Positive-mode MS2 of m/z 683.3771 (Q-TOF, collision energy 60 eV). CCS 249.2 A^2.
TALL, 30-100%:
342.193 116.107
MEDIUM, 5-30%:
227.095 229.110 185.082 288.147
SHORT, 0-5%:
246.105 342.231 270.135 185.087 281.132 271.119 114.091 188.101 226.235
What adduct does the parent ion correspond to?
[2M+H]+
Enter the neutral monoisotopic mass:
341.1852
Assign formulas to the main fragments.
342.193 C18H24N5O2+; 288.147 C14H18N5O2+; 270.135 C14H16N5O+; 185.082 C10H9N4+; 116.107 C6H14NO+
Suggest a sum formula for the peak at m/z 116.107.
C6H14NO+
Q: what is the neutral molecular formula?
C18H23N5O2
Substructure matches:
amide, nitrile, morpholine, pyrazole, pyrimidine
What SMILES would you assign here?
CCC1CN(C(=O)CCc2c(C)nc3c(C#N)cnn3c2C)CCO1
